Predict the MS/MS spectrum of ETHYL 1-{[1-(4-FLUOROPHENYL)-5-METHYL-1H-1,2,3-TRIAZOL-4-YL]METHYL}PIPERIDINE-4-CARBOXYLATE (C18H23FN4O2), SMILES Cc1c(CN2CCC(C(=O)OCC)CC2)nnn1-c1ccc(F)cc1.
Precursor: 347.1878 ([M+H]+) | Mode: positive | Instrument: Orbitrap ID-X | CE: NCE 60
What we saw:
84.080 <4> = C5H10N+
112.075 <6> = C6H10NO+
115.054 <24>
135.060 <8>
136.056 <15>
142.065 <5>
142.086 <8> = C7H12NO2+
146.040 <24>
161.063 <37>
162.071 <100>
164.051 <8>
170.118 <19> = C9H16NO2+
